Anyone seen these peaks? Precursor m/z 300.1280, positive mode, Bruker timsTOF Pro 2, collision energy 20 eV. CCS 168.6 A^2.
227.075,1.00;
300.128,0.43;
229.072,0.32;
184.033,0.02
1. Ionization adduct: [M+H]+
2. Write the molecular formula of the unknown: C14H19ClFN3O
3. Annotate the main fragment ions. 227.075 C11H13ClFN2+
4. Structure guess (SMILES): c1(F)ccc(N2CCN(CCC(=O)NC)CC2)c(Cl)c1
